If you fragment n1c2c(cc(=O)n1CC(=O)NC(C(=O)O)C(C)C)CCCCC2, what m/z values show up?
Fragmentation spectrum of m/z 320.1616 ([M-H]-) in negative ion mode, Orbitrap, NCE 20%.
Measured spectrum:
#M/Z	Int.	annotation
116.071	19	C5H10NO2-
127.087	5
142.050	5	C6H8NO3-
163.087	2	C9H11N2O-
320.160	100	C16H22N3O4-
